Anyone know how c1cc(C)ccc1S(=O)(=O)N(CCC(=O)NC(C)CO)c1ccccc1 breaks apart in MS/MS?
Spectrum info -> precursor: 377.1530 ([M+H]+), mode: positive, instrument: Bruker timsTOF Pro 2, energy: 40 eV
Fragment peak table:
Large:
106.0657; 222.1380
Medium:
86.0598; 91.0540; 99.0690; 119.0736; 147.0681; 155.0169
Small:
91.0570; 105.0583; 105.0707; 117.0788; 118.0648; 118.0835; 120.0481; 260.0755
Ion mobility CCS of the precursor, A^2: 254.8
